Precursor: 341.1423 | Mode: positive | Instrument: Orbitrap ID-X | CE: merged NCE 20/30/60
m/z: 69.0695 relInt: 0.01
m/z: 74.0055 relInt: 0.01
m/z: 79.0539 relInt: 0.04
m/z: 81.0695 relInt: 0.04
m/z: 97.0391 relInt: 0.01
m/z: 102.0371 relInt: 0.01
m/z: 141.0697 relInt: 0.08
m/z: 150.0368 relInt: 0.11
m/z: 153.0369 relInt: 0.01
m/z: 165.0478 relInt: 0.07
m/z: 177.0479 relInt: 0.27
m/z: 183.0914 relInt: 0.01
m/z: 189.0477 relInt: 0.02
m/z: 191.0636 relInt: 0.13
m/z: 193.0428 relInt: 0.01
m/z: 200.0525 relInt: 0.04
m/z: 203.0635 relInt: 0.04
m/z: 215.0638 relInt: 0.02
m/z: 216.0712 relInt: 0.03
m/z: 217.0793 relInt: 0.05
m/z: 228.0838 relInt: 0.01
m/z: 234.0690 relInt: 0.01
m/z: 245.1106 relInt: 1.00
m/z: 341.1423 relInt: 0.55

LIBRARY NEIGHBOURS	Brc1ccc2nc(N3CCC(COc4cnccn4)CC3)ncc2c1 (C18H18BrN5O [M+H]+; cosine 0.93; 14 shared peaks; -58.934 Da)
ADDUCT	[M+H]+
CANDIDATE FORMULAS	C18H20N4OS (-2.2 ppm), C12H19F3N4O4 (-2.4 ppm), C18H26ClO2P (-2.6 ppm); 31 CHNOPSFCl formulas within 5 ppm
FORMULA	C18H20N4OS
FRAGMENTS	245.1106 C14H17N2S+; 191.0636 C10H11N2S+; 177.0479 C9H9N2S+
SMILES	Cc1ccc2nc(N3CCC(COc4cnccn4)CC3)sc2c1
NAME	6-methyl-2-{4-[(pyrazin-2-yloxy)methyl]piperidin-1-yl}-1,3-benzothiazole
